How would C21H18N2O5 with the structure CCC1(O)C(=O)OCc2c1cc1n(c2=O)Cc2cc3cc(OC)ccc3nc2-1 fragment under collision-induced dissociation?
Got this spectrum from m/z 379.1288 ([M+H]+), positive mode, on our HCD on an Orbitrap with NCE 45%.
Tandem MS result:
# MAJOR
335.1393
# MODERATE
198.0788, 250.1102, 251.1180, 278.1054, 279.1133, 307.1445, 379.1291
